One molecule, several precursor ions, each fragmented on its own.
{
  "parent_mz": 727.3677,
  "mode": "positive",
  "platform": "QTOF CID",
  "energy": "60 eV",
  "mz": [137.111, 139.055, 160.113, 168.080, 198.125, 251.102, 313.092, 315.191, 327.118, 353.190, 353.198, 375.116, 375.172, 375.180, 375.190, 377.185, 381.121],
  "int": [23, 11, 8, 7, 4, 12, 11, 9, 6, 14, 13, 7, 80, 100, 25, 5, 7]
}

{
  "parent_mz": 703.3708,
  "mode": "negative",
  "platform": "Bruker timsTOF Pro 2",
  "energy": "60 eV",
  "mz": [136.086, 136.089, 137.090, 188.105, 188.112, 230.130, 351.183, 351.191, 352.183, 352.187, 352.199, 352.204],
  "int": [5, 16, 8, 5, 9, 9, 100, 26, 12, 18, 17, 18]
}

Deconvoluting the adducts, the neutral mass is 352.1892 from 727.3677 as [2M+Na]+, 352.1890 from 703.3708 as [2M-H]-.
Formula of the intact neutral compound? C20H24N4O2. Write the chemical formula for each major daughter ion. from the [2M+Na]+ precursor, 375.180 C20H24N4NaO2+; 168.080 C12H10N+; 160.113 C11H14N+. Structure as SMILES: N(C(=O)C1CCN(C(=O)c2ccccc2)CC1)c1c2c(nn1C)CCC2.
